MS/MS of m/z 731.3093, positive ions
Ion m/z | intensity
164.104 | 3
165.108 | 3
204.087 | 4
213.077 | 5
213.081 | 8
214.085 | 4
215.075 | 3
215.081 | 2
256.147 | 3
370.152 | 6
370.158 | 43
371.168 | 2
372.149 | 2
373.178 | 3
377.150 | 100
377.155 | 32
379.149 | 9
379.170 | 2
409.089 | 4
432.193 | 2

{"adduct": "[2M+Na]+", "formula": "C17H26N2O4S", "precursor_ion": "C34H52N4NaO8S2+", "fragments": "164.104 C8H15NNaO+", "smiles": "CC(C)c1ccc(S(=O)(=O)N2CCC(C(=O)NCCO)CC2)cc1", "instrument": "Bruker timsTOF Pro 2", "collision_energy": "40 eV", "ccs": "275.9"}
